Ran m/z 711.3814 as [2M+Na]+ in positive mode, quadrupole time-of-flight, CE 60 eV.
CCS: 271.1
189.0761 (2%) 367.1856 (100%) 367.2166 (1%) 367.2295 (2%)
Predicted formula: C17H24N6O2. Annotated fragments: 367.1856 C17H24N6NaO2+. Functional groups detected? amide; pyrazole. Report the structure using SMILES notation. CCn1cc(C2OCCCC2NC(=O)c2cnc(N(C)C)cn2)cn1.
